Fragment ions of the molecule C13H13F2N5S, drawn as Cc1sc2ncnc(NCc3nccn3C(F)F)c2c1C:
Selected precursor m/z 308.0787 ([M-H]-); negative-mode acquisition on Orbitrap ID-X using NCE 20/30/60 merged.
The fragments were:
mz = [124.0220, 163.0204, 178.0439, 188.0286, 241.0552, 258.0819, 268.0660, 308.0787];
h = [7, 8, 100, 2, 4, 30, 8, 43];
label = ["", "C7H5N3S-", "C8H8N3S-", "", "C12H9N4S-", "C12H12N5S-", "C13H10N5S-", "C13H12F2N5S-"]
